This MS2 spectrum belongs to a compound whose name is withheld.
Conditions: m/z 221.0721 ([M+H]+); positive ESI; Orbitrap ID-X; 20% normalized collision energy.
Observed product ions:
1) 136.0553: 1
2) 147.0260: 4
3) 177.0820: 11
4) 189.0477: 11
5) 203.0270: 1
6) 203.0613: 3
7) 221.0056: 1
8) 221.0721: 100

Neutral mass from [M+H]+: 221.0721 - 1.0073 = 220.0648 Da.
5 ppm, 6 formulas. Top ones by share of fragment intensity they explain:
C11H9FN2O2 +0.1 ppm, 49%
C12H13O2P -2.2 ppm, 45%
C13H13ClO -3.0 ppm, 11%
With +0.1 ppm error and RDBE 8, C11H9FN2O2 fits the fragments better than the alternatives.
Proposed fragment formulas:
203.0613 C11H8FN2O+, loss of water (H2O)
177.0820 C10H10FN2+, loss of carbon dioxide (CO2)
Pieces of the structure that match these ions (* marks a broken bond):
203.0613 *C(=O)c1cn(-c2cccc(F)c2)nc1C
177.0820 *c1cn(-c2cccc(F)c2)nc1C
Match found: C11H9FN2O2 / Cc1nn(-c2cccc(F)c2)cc1C(=O)O
